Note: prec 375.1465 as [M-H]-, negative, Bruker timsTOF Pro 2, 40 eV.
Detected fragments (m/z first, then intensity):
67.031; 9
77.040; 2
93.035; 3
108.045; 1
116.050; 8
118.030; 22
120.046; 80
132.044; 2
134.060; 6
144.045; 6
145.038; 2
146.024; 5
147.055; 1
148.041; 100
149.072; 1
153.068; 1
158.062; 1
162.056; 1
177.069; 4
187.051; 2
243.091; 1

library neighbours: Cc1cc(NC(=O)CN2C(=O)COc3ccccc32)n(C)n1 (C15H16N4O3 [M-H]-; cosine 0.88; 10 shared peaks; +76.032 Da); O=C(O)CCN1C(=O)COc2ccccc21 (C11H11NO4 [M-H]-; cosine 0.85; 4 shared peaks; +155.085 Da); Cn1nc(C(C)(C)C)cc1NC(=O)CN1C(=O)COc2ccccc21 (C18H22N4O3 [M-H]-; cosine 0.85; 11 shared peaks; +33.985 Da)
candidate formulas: C21H20N4O3 (+0.6 ppm), C18H29FO3S2 (-1.2 ppm), C13H24N6O5S (+2.4 ppm), C16H18F2N8O (-9.0 ppm), C19H30Cl2O3 (-9.1 ppm); 100 CHNOPSFCl formulas within 10 ppm
formula: C21H20N4O3
fragments: 148.041 C8H6NO2-; 146.024 C8H4NO2-; 144.045 C9H6NO-; 134.060 C8H8NO-; 120.046 C7H6NO-; 118.030 C7H4NO-; 116.050 C8H6N-; 67.031 C3H3N2-
rdbe: 14
name: 2-(3-oxo-3,4-dihydro-2H-1,4-benzoxazin-4-yl)-N-({2-[(1H-pyrazol-1-yl)methyl]phenyl}methyl)acetamide
smiles: O=C(CN1C(=O)COc2ccccc21)NCc1ccccc1Cn1cccn1
